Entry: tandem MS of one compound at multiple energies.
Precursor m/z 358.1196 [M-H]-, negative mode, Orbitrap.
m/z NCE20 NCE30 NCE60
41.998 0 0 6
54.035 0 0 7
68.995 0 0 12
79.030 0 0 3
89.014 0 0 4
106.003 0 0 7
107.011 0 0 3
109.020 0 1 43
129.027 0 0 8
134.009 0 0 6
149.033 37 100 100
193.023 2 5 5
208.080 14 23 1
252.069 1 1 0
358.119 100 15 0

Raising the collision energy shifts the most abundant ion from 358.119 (C16H19F3N3OS-) to 149.033 (C5H4F3N2-).
{"formula": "C16H20F3N3OS", "class": "Azoles / Pyrazoles", "name": "Penthiopyrad", "smiles": "c1(C(C)CC(C)C)sccc1NC(=O)c1cn(C)nc1C(F)(F)F"}
